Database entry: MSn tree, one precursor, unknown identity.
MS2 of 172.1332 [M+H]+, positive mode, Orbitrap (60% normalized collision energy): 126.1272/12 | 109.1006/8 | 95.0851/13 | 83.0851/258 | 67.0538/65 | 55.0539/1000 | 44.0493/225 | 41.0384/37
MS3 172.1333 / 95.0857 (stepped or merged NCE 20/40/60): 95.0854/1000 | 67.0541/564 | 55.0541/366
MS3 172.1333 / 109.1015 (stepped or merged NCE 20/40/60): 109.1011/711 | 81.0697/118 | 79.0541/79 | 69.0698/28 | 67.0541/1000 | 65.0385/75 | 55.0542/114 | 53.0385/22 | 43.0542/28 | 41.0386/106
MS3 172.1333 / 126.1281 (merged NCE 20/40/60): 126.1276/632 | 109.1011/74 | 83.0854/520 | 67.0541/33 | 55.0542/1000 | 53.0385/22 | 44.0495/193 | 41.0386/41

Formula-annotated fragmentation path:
C9H18NO2+, minus C2H7NO2 gives C7H11+
C9H18NO2+, minus CH5NO2 gives C8H13+
C9H18NO2+, minus CH2O2 gives C8H16N+
1. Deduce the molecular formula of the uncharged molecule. C9H17NO2
2. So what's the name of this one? (2R)-2-amino-3-cyclohexylpropanoic acid
3. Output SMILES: NC(CC1CCCCC1)C(=O)O
